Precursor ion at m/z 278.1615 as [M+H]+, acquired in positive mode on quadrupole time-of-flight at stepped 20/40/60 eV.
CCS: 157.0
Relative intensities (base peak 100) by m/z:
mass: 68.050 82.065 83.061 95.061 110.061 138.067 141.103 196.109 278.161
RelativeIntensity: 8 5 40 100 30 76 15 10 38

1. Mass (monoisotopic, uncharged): 277.1539
2. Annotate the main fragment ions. 141.103 C7H13N2O+, 138.067 C6H8N3O+, 110.061 C6H8NO+, 95.061 C5H7N2+, 83.061 C4H7N2+
3. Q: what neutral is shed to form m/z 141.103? C6H7N3O
4. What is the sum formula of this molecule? C13H19N5O2
5. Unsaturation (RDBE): 7
6. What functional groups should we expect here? urea; pyrazole
7. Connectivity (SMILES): Cc1noc(C)c1CN(C)C(=O)NCc1cnn(C)c1
8. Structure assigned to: 3-[(3,5-dimethyl-1,2-oxazol-4-yl)methyl]-3-methyl-1-[(1-methyl-1H-pyrazol-4-yl)methyl]urea
